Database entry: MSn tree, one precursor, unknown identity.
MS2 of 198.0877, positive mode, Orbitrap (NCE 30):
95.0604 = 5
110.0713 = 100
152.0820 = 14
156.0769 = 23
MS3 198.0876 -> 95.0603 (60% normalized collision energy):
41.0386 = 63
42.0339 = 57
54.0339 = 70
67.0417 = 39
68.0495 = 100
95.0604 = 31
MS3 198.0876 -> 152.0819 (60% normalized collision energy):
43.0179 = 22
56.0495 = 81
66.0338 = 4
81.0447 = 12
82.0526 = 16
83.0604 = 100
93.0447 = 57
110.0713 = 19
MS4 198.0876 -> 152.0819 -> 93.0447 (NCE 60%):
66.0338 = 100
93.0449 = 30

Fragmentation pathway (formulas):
C8H12N3O3+ -(C3H5NO3)-> C5H7N2+
C8H12N3O3+ -(CH2O2)-> C7H10N3O+ -(C2H5NO)-> C5H5N2+
Which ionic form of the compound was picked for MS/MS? [M+H]+. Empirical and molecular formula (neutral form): C8H11N3O3. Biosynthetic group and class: Amino acids and Peptides; Small peptides; Dipeptides. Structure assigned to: N-Acetyl-L-histidine. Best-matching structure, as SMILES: CC(=O)NC(Cc1cnc[nH]1)C(=O)O. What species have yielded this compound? Caenorhabditis elegans.
